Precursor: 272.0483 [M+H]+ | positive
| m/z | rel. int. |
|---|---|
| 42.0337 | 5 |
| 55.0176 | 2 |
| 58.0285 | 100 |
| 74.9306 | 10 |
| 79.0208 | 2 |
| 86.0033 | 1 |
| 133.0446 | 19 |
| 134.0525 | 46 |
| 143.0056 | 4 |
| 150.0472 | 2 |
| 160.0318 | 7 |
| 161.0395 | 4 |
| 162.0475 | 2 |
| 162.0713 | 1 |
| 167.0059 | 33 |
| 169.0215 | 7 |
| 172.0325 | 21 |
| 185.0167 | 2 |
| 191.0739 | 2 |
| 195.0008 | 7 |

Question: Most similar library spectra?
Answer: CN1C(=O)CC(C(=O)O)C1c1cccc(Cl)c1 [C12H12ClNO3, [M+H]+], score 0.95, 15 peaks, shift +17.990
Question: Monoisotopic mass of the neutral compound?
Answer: 271.0411
Question: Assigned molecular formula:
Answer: C12H11ClFNO3
Question: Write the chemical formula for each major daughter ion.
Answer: 167.0059 C9H5ClF+; 134.0525 C9H7F+; 58.0285 C2H4NO+
Question: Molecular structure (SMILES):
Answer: CN1C(=O)CC(C(=O)O)C1c1ccc(Cl)c(F)c1
Question: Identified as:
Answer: 2-(4-chloro-3-fluorophenyl)-1-methyl-5-oxopyrrolidine-3-carboxylic acid
Question: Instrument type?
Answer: Orbitrap ID-X
Question: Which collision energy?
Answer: NCE 60
